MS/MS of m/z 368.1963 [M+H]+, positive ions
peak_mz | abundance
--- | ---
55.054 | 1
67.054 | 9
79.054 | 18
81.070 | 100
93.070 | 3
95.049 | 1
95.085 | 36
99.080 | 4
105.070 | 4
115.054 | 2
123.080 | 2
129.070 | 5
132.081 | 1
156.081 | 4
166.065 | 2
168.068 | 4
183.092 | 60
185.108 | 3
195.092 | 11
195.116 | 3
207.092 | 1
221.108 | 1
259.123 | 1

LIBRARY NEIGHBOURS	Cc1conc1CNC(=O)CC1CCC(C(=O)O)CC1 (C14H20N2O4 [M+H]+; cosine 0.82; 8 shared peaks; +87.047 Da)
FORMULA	C21H25N3O3
CLASS	Diazines / Pyrazines
GROUPS	carboxylic acid, amide, benzene ring
SMILES	Cc1nc(C)c(-c2ccc(C3CCC(CC(=O)O)CC3)cc2)nc1C(N)=O
INSTRUMENT	Orbitrap ID-X
COLLISION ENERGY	60% (normalized)
